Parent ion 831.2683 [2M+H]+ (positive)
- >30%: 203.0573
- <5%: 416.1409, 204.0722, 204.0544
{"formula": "C19H21N5O4S", "smiles": "CCC(CS(=O)(=O)c1ccccc1)NC(=O)c1cnn(-c2ccc(=O)[nH]n2)c1C", "instrument": "Bruker timsTOF Pro 2", "collision_energy": "60 eV", "ccs": "281.1"}
